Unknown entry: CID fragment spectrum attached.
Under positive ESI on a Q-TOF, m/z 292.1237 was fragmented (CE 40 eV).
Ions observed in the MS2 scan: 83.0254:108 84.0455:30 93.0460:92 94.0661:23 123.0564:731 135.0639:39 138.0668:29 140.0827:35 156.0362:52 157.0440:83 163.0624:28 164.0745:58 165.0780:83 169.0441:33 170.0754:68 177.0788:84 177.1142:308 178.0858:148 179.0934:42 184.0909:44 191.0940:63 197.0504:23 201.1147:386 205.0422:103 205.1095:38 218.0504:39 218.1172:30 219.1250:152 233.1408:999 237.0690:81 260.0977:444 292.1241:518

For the [M+H]+ case the neutral comes to 292.1237 - 1.0073 = 291.1164 Da.
Filtering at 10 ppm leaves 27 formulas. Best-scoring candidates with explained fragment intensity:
C8H20F2N3O4P +1.6 ppm, 34%
C13H17N5OS +3.6 ppm, 74%
C12H19ClFN3O2 +4.9 ppm, 37%
C11H19FN3O3P +5.6 ppm, 36%
Fragment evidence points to C13H17N5OS; deviation +3.6 ppm, 8 rings plus double bonds.
Which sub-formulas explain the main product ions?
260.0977 C12H14N5S+, loss of methanol (CH4O)
237.0690 C9H11N5OS+, loss of C4H7
218.0504 C9H8N5S+, loss of C4H10O
170.0754 C7H12N3S+, loss of C6H6N2O
157.0440 C6H9N2OS+, loss of C7H9N3
123.0564 C6H7N2O+, loss of C7H11N3S
93.0460 C5H5N2+, loss of C8H13N3OS
Putative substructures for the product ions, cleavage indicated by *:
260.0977 *c1cc(C)nc(Sc2nnc3n2CCCCC3)n1
170.0754 *Sc1nnc2n1CCCCC2
157.0440 *Sc1nc(C)cc(OC)n1
123.0564 *c1nc(C)cc(OC)n1
These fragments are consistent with 4-methoxy-6-methyl-2-{5H,6H,7H,8H,9H-[1,2,4]triazolo[4,3-a]azepin-3-ylsulfanyl}pyrimidine, C13H17N5OS (C1CCc2nnc(Sc3nc(C)cc(OC)n3)n2CC1).
